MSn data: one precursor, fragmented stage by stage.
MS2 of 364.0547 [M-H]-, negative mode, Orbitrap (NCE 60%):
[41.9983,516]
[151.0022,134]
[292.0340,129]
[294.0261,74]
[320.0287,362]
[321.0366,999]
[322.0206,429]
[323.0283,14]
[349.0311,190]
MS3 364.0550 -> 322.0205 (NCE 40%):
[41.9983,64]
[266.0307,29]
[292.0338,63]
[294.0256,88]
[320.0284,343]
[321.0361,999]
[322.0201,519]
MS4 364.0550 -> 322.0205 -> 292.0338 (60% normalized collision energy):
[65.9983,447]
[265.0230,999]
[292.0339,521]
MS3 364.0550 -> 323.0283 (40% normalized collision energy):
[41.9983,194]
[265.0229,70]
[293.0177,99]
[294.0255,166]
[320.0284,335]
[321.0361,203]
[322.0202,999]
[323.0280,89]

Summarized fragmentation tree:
C19H11FN3O2S- -(C2H4N)-> C17H7FN2O2S-
C19H11FN3O2S- -(C2H3N)-> C17H8FN2O2S-
- Empirical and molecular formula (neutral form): C19H12FN3O2S
- Name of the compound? Afizagabar
- What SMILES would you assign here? CC1=NN=C(c2cc3c(F)cccc3s2)c2cc3oc(=O)[nH]c3cc2C1
